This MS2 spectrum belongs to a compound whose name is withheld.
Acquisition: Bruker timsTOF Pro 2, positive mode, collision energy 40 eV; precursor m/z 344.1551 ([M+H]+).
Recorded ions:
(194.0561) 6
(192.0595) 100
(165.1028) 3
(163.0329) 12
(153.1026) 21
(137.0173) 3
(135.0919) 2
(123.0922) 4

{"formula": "C17H21N5OS", "smiles": "CCc1nc(NCC2CCOC2c2ccnn2C)c2ccsc2n1", "name": "2-ethyl-N-{[(2R,3S)-2-(1-methyl-1H-pyrazol-5-yl)oxolan-3-yl]methyl}thieno[2,3-d]pyrimidin-4-amine"}
